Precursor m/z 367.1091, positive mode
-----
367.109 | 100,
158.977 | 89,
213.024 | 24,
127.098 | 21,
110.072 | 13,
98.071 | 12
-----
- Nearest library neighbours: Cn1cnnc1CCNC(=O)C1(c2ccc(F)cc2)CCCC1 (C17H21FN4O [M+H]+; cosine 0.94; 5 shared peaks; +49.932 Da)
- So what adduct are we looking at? [M+H]+
- Formula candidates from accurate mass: C17H20Cl2N4O (+1.1 ppm), C9H17F3N4O8 (+5.4 ppm), C9H21ClF2N6O3S (-9.3 ppm), C13H15ClF4N6 (+9.7 ppm), C17H25ClF2S2 (-9.8 ppm); 135 CHNOPSFCl formulas within 10 ppm
- Molecular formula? C17H20Cl2N4O
- What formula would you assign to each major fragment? 213.024 C11H11Cl2+; 158.977 C7H5Cl2+; 127.098 C5H11N4+; 110.072 C5H8N3+; 98.071 C4H8N3+
- Assigned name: 1-(2,4-dichlorophenyl)-N-[(4,5-dimethyl-4H-1,2,4-triazol-3-yl)methyl]cyclopentane-1-carboxamide
- In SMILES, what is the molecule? Cc1nnc(CNC(=O)C2(c3ccc(Cl)cc3Cl)CCCC2)n1C
- Instrument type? Bruker timsTOF Pro 2
- Collision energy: 20/40/60 eV combined
- CCS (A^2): 185.0
